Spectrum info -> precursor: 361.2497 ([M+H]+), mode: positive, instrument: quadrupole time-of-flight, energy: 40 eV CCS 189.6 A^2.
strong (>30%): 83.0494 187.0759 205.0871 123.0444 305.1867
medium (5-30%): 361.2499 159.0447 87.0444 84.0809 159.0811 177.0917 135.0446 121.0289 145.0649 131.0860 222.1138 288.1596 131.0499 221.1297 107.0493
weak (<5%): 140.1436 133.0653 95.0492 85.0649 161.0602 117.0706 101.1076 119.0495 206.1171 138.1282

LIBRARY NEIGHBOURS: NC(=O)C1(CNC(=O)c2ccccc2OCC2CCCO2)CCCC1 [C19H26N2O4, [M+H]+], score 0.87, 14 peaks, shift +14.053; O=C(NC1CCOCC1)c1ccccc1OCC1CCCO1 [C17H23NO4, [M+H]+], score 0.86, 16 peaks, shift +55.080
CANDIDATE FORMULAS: C19H37O4P (-1.5 ppm), C21H32N2O3 (+3.1 ppm), C19H34F2N2S (+3.7 ppm), C11H30F2N8O3 (+4.2 ppm), C21H32F4 (-4.4 ppm); 20 CHNOPSFCl formulas within 10 ppm
FORMULA: C21H32N2O3
FRAGMENTS: 205.0871 C12H13O3+, 187.0759 C12H11O2+, 83.0494 C5H7O+
NAME: N-(1-tert-butylpiperidin-4-yl)-2-[(oxolan-2-yl)methoxy]benzamide
SMILES: CC(C)(C)N1CCC(NC(=O)c2ccccc2OCC2CCCO2)CC1
